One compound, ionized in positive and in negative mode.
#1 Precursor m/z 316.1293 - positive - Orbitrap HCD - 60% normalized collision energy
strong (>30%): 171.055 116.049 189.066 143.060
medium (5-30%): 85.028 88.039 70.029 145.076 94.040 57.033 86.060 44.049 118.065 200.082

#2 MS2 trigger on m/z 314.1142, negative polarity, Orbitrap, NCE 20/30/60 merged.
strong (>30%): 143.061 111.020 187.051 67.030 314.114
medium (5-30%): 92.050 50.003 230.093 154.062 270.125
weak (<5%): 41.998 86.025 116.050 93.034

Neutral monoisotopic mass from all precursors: 315.1220 from 316.1293 as [M+H]+, 315.1215 from 314.1142 as [M-H]-.
Formula	C16H17N3O4
Fragments	from the [M-H]- precursor, 230.093 C12H12N3O2-, 143.061 C9H7N2-, 92.050 C6H6N-, 67.030 C3H3N2-, 50.003 C3N-
Smiles	O=C(O)CC1CN(C(=O)c2cncn2-c2ccccc2)CCO1
